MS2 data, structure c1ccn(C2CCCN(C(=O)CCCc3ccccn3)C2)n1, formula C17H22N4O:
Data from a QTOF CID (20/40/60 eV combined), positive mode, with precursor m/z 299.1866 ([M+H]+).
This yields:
#,m/z,height,label
1,78.0340,2,C5H4N+
2,84.0812,3,C5H10N+
3,92.0501,13,C6H6N+
4,120.0816,76,C8H10N+
5,148.0764,100,C9H10NO+
6,299.1868,4,C17H23N4O+
